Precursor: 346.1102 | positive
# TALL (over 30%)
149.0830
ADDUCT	[M+H]+
FORMULA	C18H19NO4S
PRECURSOR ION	C18H20NO4S+
FRAGMENTS	149.0830 C9H11NO+
RDBE	10
SMILES	c12c(cccc1NS(=O)(=O)c1ccc3c(c1)CCCO3)CCCO2
INSTRUMENT	Orbitrap ID-X
COLLISION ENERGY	20% (normalized)
